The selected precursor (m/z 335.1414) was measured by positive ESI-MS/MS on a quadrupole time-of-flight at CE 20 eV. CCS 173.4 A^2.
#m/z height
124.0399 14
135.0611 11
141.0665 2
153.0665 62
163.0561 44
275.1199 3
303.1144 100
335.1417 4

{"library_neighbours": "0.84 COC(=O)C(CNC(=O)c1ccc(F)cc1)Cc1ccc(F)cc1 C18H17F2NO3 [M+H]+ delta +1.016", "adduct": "[M+H]+", "candidate_formulas": "C17H19FN2O4 (+3.7 ppm), C17H19F5O (-4.4 ppm), C14H23FN2O4S (-6.4 ppm), C12H17F3N6O2 (-7.1 ppm); 63 CHNOPSFCl formulas within 10 ppm", "formula": "C17H19FN2O4", "precursor_ion": "C17H20FN2O4+", "fragments": "303.1144 C16H16FN2O3+; 163.0561 C10H8FO+; 135.0611 C9H8F+", "groups": "ester, amide, methoxy, benzene ring, aryl fluoride", "smiles": "o1cnc(C(=O)NCC(Cc2ccccc2F)C(=O)OC)c1CC"}
